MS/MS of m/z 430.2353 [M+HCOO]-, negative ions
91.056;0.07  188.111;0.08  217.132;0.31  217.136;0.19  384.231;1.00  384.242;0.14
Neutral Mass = 385.2365
Formula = C22H31N3O3
Smiles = Cc1ccccc1C(=O)NC1CCN(C(=O)C(C(C)C)N2CCCC2=O)CC1
Name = 2-methyl-N-{1-[3-methyl-2-(2-oxopyrrolidin-1-yl)butanoyl]piperidin-4-yl}benzamide
Instrument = Bruker timsTOF Pro 2
Collision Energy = 40 eV
Ccs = 206.8
